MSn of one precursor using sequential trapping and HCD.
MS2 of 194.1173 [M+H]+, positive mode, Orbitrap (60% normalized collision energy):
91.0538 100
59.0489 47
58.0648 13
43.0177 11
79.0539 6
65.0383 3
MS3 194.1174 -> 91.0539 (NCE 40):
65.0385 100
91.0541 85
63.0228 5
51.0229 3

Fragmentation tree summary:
C11H16NO2+ -(C4H9NO2)-> C7H7+
Q: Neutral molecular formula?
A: C11H15NO2
Q: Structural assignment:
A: CC(C)(C(=O)O)C(N)c1ccccc1
